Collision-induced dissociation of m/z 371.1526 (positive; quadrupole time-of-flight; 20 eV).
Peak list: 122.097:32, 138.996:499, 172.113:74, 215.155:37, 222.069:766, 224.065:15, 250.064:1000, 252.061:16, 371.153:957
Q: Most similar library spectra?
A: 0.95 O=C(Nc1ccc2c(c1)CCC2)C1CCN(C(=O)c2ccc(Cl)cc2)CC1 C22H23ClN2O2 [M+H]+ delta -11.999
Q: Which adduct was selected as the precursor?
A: [M+H]+
Q: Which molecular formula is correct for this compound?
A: C21H23ClN2O2
Q: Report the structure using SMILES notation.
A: CCc1ccc(NC(=O)C2CCN(C(=O)c3ccc(Cl)cc3)CC2)cc1
